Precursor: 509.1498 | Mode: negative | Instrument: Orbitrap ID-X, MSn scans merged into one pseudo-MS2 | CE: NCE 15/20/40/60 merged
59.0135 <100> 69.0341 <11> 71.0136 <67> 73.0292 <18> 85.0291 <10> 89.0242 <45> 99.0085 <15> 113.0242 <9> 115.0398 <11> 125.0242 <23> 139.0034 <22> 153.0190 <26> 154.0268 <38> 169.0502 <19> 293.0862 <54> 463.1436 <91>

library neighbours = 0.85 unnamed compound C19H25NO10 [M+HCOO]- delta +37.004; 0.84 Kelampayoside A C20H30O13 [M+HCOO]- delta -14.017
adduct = [M+HCOO]-
neutral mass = 464.1530
formula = C19H28O13
fragments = 463.1436 C19H27O13-; 293.0862 C11H17O9-; 154.0268 C7H6O4-; 153.0190 C7H5O4-; 125.0242 C6H5O3-; 89.0242 C3H5O3-; 71.0136 C3H3O2-; 59.0135 C2H3O2-
diagnostic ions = 59.0135 = acetate or sugar cross-ring ion
class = Carbohydrates and carbohydrate conjugates
smiles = COc1cc(OC2OC(COC3OCC(O)(CO)C3O)C(O)C(O)C2O)cc(OC)c1O
